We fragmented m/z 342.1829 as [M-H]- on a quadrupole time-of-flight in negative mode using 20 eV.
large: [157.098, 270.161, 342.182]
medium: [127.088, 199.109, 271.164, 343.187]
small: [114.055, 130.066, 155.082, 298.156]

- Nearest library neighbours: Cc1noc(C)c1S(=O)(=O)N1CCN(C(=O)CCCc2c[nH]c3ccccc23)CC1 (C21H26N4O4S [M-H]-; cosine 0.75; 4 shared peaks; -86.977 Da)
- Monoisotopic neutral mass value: 343.1896
- Empirical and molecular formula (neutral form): C19H25N3O3
- Key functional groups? amide; alcohol; benzene ring; indole; piperazine
- Putative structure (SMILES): Cc1ccc2[nH]cc(CCC(=O)N3CCN(C(=O)C(C)O)CC3)c2c1
